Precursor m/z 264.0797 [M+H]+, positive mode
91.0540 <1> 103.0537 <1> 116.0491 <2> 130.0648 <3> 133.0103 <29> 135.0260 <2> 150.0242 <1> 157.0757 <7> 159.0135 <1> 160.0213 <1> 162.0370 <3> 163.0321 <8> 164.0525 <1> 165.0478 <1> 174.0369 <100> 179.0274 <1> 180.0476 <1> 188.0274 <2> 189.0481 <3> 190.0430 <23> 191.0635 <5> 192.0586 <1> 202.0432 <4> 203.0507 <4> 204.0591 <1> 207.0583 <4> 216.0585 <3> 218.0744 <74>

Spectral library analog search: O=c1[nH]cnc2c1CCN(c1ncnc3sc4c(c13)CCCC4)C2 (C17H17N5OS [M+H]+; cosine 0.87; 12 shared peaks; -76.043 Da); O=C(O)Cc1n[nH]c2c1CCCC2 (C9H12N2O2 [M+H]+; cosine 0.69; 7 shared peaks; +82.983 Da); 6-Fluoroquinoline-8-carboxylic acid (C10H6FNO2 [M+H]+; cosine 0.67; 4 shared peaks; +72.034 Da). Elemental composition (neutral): C12H13N3O2S. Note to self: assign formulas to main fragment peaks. 218.0744 C11H12N3S+, 203.0507 C10H9N3S+, 202.0432 C10H8N3S+, 191.0635 C10H11N2S+, 190.0430 C9H8N3S+, 174.0369 C10H8NS+, 163.0321 C8H7N2S+. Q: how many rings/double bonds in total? 8. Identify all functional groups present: carboxylic acid; thiophene; pyrimidine. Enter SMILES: O=C(O)CNc1ncnc2sc3c(c12)CCCC3. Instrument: Orbitrap ID-X. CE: 60% (normalized).
